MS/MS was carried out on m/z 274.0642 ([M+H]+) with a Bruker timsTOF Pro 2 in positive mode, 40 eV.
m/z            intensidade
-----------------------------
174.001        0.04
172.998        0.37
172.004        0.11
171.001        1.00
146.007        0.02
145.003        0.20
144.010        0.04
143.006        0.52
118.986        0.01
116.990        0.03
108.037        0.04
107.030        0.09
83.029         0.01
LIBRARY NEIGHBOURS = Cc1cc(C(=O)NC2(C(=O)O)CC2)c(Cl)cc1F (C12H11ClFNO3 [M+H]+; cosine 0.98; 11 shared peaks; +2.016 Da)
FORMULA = C12H13ClFNO3
FRAGMENTS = 171.001 C8H5ClFO+, 143.006 C7H5ClF+, 107.030 C7H4F+
RDBE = 6
SMILES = CCOC(=O)CNC(=O)c1cc(C)c(F)cc1Cl
